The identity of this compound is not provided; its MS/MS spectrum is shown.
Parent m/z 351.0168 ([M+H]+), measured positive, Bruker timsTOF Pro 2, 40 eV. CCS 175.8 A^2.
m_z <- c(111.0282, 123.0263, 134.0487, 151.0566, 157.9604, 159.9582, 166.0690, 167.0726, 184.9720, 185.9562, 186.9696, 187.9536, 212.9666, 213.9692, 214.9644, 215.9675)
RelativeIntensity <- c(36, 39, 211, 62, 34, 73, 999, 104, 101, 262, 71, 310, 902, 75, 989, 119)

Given [M+H]+, one obtains M = 351.0168 - 1.0073 = 350.0095 Da.
The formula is C15H15BrN2OS (+1.9 ppm, RDBE 9).
How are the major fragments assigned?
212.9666 C7H6BrN2O+, loss of C8H10S
185.9562 C6H5BrNO+, loss of C9H11NS
184.9720 C6H6BrN2+, loss of C9H10OS
166.0690 C9H12NS+, loss of C6H4BrNO
151.0566 C9H11S+, loss of C6H5BrN2O
134.0487 C7H6N2O+, loss of C8H10BrS
123.0263 C7H7S+, loss of C8H9BrN2O
Formula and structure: C15H15BrN2OS; c12sccc1C(CC)N(C(=O)c1cncc(Br)c1)CC2
